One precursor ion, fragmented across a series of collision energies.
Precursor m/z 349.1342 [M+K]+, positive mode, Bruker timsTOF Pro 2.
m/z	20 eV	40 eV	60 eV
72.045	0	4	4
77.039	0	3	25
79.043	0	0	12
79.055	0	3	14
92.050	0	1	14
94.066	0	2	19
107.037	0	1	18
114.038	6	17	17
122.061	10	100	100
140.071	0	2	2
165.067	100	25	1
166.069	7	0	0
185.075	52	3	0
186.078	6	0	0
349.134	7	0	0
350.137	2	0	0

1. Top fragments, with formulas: 185.075 C8H13N2OS+; 122.061 C7H8NO+; 114.038 C5H8NS+; 107.037 C6H5NO+; 94.066 C6H8N+; 92.050 C6H6N+; 79.055 C6H7+; 79.043 C5H5N+
2. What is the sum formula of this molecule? C16H26N2O2S
3. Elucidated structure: Cc1sc(CC(=O)NC2CCC(CO)CC2)nc1C(C)C
